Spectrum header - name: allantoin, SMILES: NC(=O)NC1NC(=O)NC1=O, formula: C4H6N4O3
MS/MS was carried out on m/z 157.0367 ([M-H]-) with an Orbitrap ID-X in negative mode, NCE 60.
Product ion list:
```text
41.9980|100.0 <CNO->
59.0244|6.0 <CH3N2O->
71.0244|3.0 <C2H3N2O->
97.0036|8.1
```
